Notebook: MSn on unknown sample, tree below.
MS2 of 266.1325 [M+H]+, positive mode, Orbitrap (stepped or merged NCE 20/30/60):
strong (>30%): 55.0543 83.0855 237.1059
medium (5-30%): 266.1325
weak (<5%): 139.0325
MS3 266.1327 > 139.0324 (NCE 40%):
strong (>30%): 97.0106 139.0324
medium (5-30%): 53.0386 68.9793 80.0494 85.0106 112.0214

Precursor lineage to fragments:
C13H20N3OS+ -(C7H13NO)-> C6H7N2S+
Provide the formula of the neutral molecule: C13H19N3OS
Enter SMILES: CC1(C(=O)Nc2nc3c(s2)CNCC3)CCCC1
